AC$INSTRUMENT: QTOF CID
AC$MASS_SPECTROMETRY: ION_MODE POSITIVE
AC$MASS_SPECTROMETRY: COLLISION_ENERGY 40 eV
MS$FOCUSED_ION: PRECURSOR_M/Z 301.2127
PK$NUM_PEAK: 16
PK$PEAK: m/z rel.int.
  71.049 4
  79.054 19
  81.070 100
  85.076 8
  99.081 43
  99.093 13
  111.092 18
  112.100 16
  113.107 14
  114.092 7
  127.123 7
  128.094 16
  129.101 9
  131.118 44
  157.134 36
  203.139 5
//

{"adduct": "[M+H]+", "formula": "C15H28N2O4", "smiles": "CC(OCC1CCCCO1)C(=O)N1CCNC(CCO)C1", "name": "1-[3-(2-hydroxyethyl)piperazin-1-yl]-2-[(oxan-2-yl)methoxy]propan-1-one"}
